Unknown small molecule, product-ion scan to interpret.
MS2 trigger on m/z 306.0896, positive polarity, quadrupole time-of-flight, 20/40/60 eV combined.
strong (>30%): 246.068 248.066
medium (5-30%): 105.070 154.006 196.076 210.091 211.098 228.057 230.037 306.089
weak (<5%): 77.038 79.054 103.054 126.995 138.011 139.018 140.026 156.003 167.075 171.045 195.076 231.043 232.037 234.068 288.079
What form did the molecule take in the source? [M+H]+
Computed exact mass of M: 305.0819
Molecular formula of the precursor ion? C16H17ClNO3+
Give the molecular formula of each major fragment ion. 246.068 C14H13ClNO+, 211.098 C14H13NO+, 210.091 C14H12NO+
Any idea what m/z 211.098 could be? C14H13NO+
Product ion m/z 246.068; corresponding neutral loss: C2H4O2
Which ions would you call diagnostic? 77.038 = phenyl
Which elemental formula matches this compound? C16H16ClNO3
Degrees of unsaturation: 9
Detected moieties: amide; methoxy; benzene ring; aryl chloride
Structure, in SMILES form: c1ccc(C)cc1Oc1ccc(Cl)cc1NC(=O)COC
